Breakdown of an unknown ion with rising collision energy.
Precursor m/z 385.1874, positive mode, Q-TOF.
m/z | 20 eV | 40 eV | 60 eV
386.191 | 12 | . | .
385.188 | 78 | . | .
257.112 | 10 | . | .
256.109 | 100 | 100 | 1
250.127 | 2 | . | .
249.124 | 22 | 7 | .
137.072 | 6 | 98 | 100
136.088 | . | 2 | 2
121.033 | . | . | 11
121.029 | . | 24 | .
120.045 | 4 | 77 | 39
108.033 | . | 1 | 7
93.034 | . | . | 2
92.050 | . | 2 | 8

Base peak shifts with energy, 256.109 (C14H14N3O2+) first, then 137.072 (C7H9N2O+) at the top of the ramp.
Adduct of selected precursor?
[M+H]+
Fragment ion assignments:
256.109 C14H14N3O2+, 249.124 C13H17N2O3+, 137.072 C7H9N2O+, 121.029 C7H5O2+, 120.045 C7H6NO+
What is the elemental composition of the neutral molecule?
C20H24N4O4
Candidate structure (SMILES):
C1CC(C(=O)O)CCN1C(=O)c1ccc(NC(=O)c2cc(CCC)n[nH]2)cc1
